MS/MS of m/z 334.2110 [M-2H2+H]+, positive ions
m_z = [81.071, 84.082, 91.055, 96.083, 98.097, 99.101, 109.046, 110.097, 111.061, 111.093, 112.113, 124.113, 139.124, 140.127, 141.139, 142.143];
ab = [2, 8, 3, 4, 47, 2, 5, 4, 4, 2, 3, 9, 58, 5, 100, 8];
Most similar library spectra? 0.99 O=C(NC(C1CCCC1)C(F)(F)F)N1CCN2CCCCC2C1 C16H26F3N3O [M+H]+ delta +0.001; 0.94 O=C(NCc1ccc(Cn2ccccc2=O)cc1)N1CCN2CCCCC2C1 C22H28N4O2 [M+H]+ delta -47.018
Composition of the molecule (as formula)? C18H31N3O3
List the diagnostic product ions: 84.082 = tetrahydropyridinium (piperidine type)
Propose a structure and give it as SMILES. CC1CCN(CC(=O)N2CCC(C3OCCC3C(N)=O)CC2)CC1
Instrument: Bruker timsTOF Pro 2
Collision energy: 60 eV
